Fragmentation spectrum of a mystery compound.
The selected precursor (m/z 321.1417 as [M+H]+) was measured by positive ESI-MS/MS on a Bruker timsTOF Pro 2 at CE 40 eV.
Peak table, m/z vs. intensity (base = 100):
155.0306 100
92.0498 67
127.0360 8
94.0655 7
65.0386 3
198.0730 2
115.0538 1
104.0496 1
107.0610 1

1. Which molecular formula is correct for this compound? C17H18F2N2O2
2. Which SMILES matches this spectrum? COCCN(Cc1cccnc1)C(=O)c1cc(F)c(C)cc1F
3. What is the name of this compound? 2,5-difluoro-N-(2-methoxyethyl)-4-methyl-N-[(pyridin-3-yl)methyl]benzamide
